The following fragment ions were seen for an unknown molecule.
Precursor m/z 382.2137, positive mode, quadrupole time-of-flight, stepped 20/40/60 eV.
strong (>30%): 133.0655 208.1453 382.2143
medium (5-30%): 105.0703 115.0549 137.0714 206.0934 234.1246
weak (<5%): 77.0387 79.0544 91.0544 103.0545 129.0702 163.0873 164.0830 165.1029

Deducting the [M+H]+ adduct from the precursor gives 382.2137 - 1.0073 = 381.2064 Da.
Against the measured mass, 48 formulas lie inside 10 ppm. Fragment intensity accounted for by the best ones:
C19H28FN3O4 +0.1 ppm, 100%
C15H27N9OS +1.3 ppm, 100%
C22H27N3O3 +3.1 ppm, 100%
C17H28ClN7O +5.3 ppm, 100%
Coverage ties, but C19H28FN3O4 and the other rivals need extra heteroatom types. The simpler C22H27N3O3 is right (+3.1 ppm; RDBE 11).
Candidate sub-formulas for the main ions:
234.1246 C12H16N3O2+, loss of C10H12O
208.1453 C11H18N3O+, loss of C11H10O2
206.0934 C10H12N3O2+, loss of C12H16O
137.0714 C7H9N2O+, loss of C15H19NO2
133.0655 C9H9O+, loss of C13H19N3O2
115.0549 C9H7+, loss of C13H21N3O3
105.0703 C8H9+, loss of C14H19N3O3
Observed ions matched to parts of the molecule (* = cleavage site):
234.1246 *C(=O)N1CCN(c2cccc(OCC)n2)CC1
208.1453 *N1CCN(c2cccc(OCC)n2)CC1
206.0934 *Oc1cccc(N2CCN(C(*)=O)CC2)n1
137.0714 *N(*)c1cccc(OCC)n1
Record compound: 2-(3,4-dihydro-1H-2-benzopyran-1-yl)-1-[4-(6-ethoxypyridin-2-yl)piperazin-1-yl]ethan-1-one [C22H27N3O3] CCOc1cccc(N2CCN(C(=O)CC3OCCc4ccccc43)CC2)n1
